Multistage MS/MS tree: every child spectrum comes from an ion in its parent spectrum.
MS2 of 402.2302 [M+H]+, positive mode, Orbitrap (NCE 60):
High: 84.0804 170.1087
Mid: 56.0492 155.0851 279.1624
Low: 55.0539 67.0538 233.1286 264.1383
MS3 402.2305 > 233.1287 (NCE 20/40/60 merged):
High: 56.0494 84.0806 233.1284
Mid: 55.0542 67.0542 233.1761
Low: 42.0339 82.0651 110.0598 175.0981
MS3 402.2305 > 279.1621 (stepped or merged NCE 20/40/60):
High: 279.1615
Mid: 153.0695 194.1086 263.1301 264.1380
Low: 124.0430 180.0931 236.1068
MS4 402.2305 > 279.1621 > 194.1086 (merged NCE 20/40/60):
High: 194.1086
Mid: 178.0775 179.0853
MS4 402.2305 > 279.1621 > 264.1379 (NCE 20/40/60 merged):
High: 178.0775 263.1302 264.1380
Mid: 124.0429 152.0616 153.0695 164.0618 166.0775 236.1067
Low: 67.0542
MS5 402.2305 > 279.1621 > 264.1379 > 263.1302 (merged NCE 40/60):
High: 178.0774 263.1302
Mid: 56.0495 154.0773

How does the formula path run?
C21H29FN5O2+ -(C8H12FN3)-> C13H17N2O2+
C21H29FN5O2+ -(C7H9NO)-> C14H20FN4O+ -(C4H7NO)-> C10H13FN3+
C21H29FN5O2+ -(C7H9NO)-> C14H20FN4O+ -(CH3)-> C13H17FN4O+ -(H)-> C13H16FN4O+
Formula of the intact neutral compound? C21H28FN5O2. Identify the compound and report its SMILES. COc1cccc(NC(=O)N2CCCC(N(C)c3ncnc(C(C)C)c3F)C2)c1.
